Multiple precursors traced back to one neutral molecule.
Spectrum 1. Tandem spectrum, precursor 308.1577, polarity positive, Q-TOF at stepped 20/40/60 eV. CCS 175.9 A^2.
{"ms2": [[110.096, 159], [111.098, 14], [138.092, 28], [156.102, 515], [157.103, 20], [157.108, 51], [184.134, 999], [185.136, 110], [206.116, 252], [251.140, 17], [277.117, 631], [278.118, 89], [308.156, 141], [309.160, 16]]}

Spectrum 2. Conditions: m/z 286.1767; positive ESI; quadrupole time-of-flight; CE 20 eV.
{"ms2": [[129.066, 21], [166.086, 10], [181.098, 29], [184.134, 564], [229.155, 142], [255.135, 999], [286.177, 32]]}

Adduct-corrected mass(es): 285.1685 from 308.1577 as [M+Na]+; 285.1694 from 286.1767 as [M+H]+.
Which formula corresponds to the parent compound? C13H23N3O4. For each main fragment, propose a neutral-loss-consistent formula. from the [M+Na]+ precursor, 277.117 C12H18N2NaO4+; 206.116 C10H17NNaO2+; 184.134 C10H18NO2+; 156.102 C8H14NO2+; 110.096 C7H12N+. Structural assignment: CCOC(=O)C1CCCN(C(C)C(=O)NC(=O)NC)C1.
